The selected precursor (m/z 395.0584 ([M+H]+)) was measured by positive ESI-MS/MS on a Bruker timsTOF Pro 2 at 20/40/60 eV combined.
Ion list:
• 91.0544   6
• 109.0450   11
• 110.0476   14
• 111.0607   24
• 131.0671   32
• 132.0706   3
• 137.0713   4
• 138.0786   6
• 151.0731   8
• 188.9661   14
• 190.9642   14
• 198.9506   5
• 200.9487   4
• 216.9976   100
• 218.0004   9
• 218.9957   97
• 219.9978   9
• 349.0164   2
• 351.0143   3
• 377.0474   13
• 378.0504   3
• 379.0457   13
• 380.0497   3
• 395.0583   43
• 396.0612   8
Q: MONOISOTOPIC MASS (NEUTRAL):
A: 394.0504
Q: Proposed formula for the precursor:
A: C15H19BrF3N2O2+
Q: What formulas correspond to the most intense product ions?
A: 377.0474 C15H17BrF3N2O+; 216.9976 C7H10BrN2O+; 188.9661 C5H6BrN2O+; 151.0731 C7H10F3+; 138.0786 C7H10N2O+; 131.0671 C7H9F2+; 111.0607 C7H8F+; 109.0450 C7H6F+
Q: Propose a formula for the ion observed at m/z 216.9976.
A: C7H10BrN2O+
Q: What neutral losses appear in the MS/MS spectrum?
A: H2O (water) to 377.0474
Q: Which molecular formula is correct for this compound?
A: C15H18BrF3N2O2
Q: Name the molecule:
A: rac-(1R,2R)-N-(5-bromo-1-ethyl-4-oxo-1,4-dihydropyridin-3-yl)-2-(trifluoromethyl)cyclohexane-1-carboxamide
Q: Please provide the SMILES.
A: CCn1cc(Br)c(=O)c(NC(=O)C2CCCCC2C(F)(F)F)c1
